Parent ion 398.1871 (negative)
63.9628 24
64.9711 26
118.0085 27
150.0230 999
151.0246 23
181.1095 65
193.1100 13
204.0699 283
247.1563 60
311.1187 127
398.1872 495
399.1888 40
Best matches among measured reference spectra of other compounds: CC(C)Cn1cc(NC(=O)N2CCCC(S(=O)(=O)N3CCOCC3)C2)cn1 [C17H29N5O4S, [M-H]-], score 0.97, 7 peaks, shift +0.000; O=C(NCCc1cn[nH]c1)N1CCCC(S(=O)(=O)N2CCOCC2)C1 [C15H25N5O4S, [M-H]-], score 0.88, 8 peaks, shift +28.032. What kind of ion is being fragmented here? [M-H]-. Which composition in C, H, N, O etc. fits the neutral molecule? C17H29N5O4S. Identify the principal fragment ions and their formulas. 311.1187 C13H19N4O3S-, 247.1563 C13H19N4O-, 204.0699 C8H14NO3S-, 181.1095 C8H13N4O-, 150.0230 C4H8NO3S-. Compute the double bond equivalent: 6. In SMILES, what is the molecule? CC(C)(C)n1cc(NC(=O)N2CCCC(S(=O)(=O)N3CCOCC3)C2)cn1. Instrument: Bruker timsTOF Pro 2. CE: stepped 20/40/60 eV. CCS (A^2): 198.0.
